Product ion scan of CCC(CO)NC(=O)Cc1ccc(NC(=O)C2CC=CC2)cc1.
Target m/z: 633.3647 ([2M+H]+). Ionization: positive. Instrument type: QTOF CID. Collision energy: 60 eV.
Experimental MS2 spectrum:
72.0800|11
90.0916|100
106.0651|44
178.0507|15
200.1122|28
246.1116|9
317.1857|15
Collision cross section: 246.0
